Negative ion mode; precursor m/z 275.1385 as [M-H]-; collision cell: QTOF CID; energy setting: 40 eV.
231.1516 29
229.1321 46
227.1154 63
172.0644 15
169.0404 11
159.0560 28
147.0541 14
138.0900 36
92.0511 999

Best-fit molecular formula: C15H20N2O3
Which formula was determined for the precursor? C15H19N2O3-
Main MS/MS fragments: 229.1321 C14H17N2O-; 227.1154 C14H15N2O-; 92.0511 C6H6N-
What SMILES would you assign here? Cc1cncc(C(=O)N2CCCC(CCC(=O)O)C2)c1
Identified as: 3-[1-(5-methylpyridine-3-carbonyl)piperidin-3-yl]propanoic acid
